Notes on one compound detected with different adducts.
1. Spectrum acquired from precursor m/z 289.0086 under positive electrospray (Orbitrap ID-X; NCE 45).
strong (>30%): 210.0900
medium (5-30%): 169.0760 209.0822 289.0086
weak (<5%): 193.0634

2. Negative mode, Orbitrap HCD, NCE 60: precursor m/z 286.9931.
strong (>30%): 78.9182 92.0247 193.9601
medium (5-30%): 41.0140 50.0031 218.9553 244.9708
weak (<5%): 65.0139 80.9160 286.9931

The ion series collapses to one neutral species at 288.0013 from 289.0086 as [M+H]+; 288.0004 from 286.9931 as [M-H]-.
- So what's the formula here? C12H9BrN4
- Propose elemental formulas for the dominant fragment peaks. from the [M+H]+ precursor, 210.0900 C12H10N4+; 209.0822 C12H9N4+
- What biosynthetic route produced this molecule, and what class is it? Alkaloids > Histidine alkaloids
- Top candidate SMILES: c1cnc(N)nc1-c1c[nH]c2ccc(Br)cc12
- What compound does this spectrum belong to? 4-(5-bromo-1H-indol-3-yl)pyrimidin-2-amine
- Typical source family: Polyclinidae
